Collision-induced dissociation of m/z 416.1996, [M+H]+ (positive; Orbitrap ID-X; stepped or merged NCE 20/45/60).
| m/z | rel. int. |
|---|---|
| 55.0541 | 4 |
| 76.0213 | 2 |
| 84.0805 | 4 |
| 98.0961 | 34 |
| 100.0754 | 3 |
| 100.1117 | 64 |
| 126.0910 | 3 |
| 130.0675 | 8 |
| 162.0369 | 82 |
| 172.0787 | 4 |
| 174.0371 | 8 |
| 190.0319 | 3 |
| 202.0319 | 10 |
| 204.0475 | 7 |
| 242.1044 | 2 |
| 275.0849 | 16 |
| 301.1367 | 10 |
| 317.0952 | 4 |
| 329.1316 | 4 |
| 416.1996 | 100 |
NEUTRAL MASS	415.1930
PRECURSOR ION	C22H30N3O3S+
FRAGMENTS	301.1367 C17H21N2OS+, 275.0849 C14H15N2O2S+, 204.0475 C11H10NOS+, 202.0319 C11H8NOS+, 174.0371 C10H8NS+, 162.0369 C9H8NS+, 100.1117 C6H14N+, 98.0961 C6H12N+
FORMULA	C22H29N3O3S
RDBE	10
GROUPS	amide; thioether; benzene ring; indole; morpholine
SMILES	O=C(CSc1cn(CC(=O)N2CCOCC2)c2ccccc12)N1CCCCCC1
